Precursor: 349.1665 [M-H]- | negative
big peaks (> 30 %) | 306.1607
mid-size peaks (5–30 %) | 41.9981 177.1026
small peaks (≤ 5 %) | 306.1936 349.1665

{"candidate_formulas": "C16H27FO7 (-0.9 ppm), C20H22N4O2 (-1.4 ppm), C19H26O6 (+2.4 ppm); 24 CHNOPSFCl formulas within 5 ppm", "formula": "C20H22N4O2", "diagnostic_ions": "41.9981 = cyanate", "smiles": "CC(NC(=O)C(Cc1c[nH]c2ccccc12)NC(N)=O)c1ccccc1", "instrument": "Orbitrap ID-X", "collision_energy": "NCE 20"}
